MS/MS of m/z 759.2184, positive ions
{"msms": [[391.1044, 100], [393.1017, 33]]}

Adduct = [2M+Na]+
Formula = C18H17ClN6O
Fragments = 391.1044 C18H17ClN6NaO+
Groups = amide, aniline nitrogen, benzene ring, pyridine, aryl chloride
Smiles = Cn1nnc2cc(C(=O)N3CCN(C4CC4)c4cc(Cl)ccc43)cnc21
Instrument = Bruker timsTOF Pro 2
Collision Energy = stepped 20/40/60 eV
Ccs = 273.3
